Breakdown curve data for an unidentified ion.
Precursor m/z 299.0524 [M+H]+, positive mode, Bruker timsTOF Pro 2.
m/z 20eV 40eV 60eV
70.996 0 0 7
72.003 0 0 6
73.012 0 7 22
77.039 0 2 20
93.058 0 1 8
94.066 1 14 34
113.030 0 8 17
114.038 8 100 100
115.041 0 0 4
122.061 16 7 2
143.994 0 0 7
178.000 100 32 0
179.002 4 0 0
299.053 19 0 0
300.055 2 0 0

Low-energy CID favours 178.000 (C5H8NO2S2+), whereas high-energy CID favours 114.038 (C5H8NS+).
fragments: 178.000 C5H8NO2S2+; 122.061 C7H8NO+; 114.038 C5H8NS+; 113.030 C5H7NS+; 94.066 C6H8N+; 77.039 C6H5+
formula: C12H14N2O3S2
smiles: Cc1nc(C)c(S(=O)(=O)Nc2c(C)cccc2O)s1
